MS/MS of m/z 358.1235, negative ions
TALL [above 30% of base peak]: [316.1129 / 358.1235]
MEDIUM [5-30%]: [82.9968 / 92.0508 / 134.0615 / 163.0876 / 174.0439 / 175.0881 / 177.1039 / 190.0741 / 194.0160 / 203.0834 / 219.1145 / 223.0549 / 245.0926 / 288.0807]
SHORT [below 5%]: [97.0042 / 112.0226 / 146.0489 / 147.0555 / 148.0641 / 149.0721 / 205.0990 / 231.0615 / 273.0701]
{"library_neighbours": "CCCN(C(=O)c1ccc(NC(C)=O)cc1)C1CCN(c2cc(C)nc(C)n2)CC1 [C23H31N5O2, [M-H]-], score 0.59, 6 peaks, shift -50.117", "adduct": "[M-H]-", "candidate_formulas": "C18H21N3O3S (+1.2 ppm), C17H24Cl2FN3 (-6.6 ppm), C14H25Cl2F2N3O (-9.7 ppm); 79 CHNOPSFCl formulas within 10 ppm", "formula": "C18H21N3O3S", "precursor_ion": "C18H20N3O3S-", "fragments": "316.1129 C16H18N3O2S-; 219.1145 C12H15N2O2-; 203.0834 C11H11N2O2-; 194.0160 C8H6N2O2S-; 177.1039 C10H13N2O-", "smiles": "CCN(CC(=O)NCc1cccs1)C(=O)c1cccc(NC(C)=O)c1", "name": "2-[1-(3-acetamidophenyl)-N-ethylformamido]-N-[(thiophen-2-yl)methyl]acetamide", "instrument": "Bruker timsTOF Pro 2", "collision_energy": "stepped 20/40/60 eV", "ccs": "182.6"}
